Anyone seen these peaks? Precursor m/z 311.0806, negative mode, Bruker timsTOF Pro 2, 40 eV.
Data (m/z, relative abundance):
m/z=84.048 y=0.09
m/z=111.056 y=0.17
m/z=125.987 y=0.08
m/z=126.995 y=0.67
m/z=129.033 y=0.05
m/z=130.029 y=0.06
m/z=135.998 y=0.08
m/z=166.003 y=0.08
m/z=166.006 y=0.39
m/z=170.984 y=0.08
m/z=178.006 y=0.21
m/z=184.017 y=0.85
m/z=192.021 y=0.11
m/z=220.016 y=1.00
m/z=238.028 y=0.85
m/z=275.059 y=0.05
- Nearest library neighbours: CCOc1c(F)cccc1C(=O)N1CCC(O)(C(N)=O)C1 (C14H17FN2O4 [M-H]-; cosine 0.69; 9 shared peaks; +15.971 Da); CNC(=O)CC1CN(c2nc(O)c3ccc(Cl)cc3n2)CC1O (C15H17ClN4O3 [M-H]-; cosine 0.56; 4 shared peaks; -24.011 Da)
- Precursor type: [M-H]-
- Exact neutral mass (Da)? 312.0877
- Formula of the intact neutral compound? C14H17ClN2O4
- The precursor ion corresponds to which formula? C14H16ClN2O4-
- Peak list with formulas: 238.028 C11H9ClNO3-; 220.016 C11H7ClNO2-; 184.017 C8H7ClNO2-
- What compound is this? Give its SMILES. CCOc1cc(Cl)ccc1C(=O)N1CCC(O)(C(N)=O)C1
